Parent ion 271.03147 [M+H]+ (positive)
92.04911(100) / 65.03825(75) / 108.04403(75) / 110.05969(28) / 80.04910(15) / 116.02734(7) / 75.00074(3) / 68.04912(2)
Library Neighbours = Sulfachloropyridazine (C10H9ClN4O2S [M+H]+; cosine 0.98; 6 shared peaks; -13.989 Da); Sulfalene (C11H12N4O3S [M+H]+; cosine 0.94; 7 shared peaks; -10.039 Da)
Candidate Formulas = C9H10N4O2S2 (-1.2 ppm), C19H7Cl (+2.1 ppm), C8H14O6S2 (+3.8 ppm), C11H5F3N2O3 (-3.8 ppm), C11H11ClN2O2S (+4.5 ppm); 23 CHNOPSFCl formulas within 5 ppm
Formula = C9H10N4O2S2
Fragments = 116.02734 C3H6N3S+; 92.04911 C6H6N+
Class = Benzene and substituted derivatives / Benzenesulfonamides
Smiles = Cc1nnc(NS(=O)(=O)c2ccc(N)cc2)s1
Name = sulfamethizole
Instrument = Orbitrap ID-X
Collision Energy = NCE 60%
